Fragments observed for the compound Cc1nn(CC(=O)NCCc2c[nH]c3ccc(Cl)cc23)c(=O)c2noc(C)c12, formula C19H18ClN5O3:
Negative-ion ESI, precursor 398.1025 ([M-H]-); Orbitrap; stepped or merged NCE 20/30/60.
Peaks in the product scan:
41.9979 46
64.0185 8
65.9978 7
82.0290 22
99.0191 62
107.0242 13
121.0396 8
123.0554 38
134.0349 33
135.0553 11
149.0344 7
151.0501 9
162.0296 15
163.0375 10
178.0607 33
203.0558 7
204.0398 23
276.0523 9
343.0944 12
398.0998 100
